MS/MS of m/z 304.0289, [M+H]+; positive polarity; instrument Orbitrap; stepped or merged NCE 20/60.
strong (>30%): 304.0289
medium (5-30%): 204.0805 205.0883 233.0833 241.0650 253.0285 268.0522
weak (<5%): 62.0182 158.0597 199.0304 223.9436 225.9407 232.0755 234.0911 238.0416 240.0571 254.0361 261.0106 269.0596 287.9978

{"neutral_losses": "ClH (hydrogen chloride) to 268.0522", "formula": "C16H11Cl2NO", "smiles": "Cn1c(=O)c(-c2ccc(Cl)cc2)c(Cl)c2ccccc21"}
